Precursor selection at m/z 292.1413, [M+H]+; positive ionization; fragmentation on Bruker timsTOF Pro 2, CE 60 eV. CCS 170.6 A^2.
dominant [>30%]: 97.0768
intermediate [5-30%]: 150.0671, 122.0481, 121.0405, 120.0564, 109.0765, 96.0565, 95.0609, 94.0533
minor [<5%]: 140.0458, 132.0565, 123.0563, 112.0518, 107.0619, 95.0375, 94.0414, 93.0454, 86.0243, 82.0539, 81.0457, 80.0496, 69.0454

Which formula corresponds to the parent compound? C13H17N5O3. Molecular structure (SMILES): Cc1cc(C)n(CCC(=O)Nc2cnn(CC(=O)O)c2)n1.
